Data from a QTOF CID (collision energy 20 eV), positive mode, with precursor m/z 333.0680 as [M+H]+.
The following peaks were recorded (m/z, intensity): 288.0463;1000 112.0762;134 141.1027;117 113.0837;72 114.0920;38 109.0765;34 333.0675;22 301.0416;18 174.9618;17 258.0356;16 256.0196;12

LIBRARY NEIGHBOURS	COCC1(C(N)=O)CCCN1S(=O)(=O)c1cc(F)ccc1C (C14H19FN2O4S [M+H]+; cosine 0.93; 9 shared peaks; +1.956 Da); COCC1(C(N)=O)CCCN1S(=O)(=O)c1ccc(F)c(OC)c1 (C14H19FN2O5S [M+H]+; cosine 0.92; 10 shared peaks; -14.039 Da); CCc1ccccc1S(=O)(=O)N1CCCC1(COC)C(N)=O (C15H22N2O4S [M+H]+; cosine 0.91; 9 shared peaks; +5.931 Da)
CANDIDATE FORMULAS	C12H9FN8OS (+1.0 ppm), C18H14ClFO3 (-2.5 ppm), C13H17ClN2O4S (+2.9 ppm), C18H17ClO2S (-9.2 ppm); 103 CHNOPSFCl formulas within 10 ppm
FORMULA	C13H17ClN2O4S
NEUTRAL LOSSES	CH3NO (formamide (or NH3 + CO)) to 288.0463
RDBE	6
SMILES	COCC1(C(N)=O)CCCN1S(=O)(=O)c1ccc(Cl)cc1
